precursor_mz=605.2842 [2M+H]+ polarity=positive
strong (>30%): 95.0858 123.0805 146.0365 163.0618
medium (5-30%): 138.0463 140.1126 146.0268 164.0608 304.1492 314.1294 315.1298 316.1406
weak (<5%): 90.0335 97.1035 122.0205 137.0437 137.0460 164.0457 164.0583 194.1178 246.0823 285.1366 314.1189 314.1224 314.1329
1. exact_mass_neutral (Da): 302.1379
2. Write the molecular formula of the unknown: C15H18N4O3
3. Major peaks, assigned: 163.0618 C7H7N4O+, 146.0365 C7H4N3O+, 123.0805 C8H11O+
4. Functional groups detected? carboxylic acid; amide; benzene ring
5. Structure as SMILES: CC1(NC(=O)c2ccc3[nH]nnc3c2)CCCCC1C(=O)O
6. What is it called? 2-(1H-1,2,3-benzotriazole-5-amido)-2-methylcyclohexane-1-carboxylic acid
7. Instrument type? Bruker timsTOF Pro 2
8. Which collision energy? 60 eV
9. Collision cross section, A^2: 242.1
